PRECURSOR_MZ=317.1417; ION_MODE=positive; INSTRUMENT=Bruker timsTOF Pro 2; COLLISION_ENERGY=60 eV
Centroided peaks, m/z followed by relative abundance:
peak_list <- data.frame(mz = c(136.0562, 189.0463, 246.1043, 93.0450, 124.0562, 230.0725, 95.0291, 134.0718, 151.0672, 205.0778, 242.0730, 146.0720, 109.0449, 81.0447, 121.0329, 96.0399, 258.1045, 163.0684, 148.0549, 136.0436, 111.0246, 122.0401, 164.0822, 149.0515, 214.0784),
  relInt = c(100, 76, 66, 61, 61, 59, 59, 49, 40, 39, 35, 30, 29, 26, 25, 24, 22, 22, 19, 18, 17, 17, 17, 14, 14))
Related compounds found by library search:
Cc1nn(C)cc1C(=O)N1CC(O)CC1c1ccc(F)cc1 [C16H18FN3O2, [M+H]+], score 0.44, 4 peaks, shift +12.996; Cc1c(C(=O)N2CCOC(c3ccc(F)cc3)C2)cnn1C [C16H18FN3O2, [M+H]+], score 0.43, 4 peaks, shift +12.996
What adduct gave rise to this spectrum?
[M+H]+
Formula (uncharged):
C16H17FN4O2
Interpreted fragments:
246.1043 C13H13FN3O+; 242.0730 C13H9FN3O+; 230.0725 C12H9FN3O+; 189.0463 C10H6FN2O+; 134.0718 C7H8N3+; 109.0449 C7H6F+; 95.0291 C6H4F+; 93.0450 C5H5N2+
Give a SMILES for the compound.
CN1CCC(N(C)c2nccc(Oc3ccc(F)cc3)n2)C1=O
